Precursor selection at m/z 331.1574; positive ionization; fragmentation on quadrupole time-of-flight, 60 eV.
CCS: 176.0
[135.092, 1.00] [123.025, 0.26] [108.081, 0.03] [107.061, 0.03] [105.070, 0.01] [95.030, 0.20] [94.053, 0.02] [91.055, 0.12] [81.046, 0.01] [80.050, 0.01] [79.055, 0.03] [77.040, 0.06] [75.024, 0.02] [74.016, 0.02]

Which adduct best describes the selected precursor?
[M+H]+
Neutral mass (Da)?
330.1492
What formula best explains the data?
C17H19FN4O2
Annotated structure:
O=C(CNC(=O)c1ccc(F)cc1)NCc1cc2n(n1)CCCC2
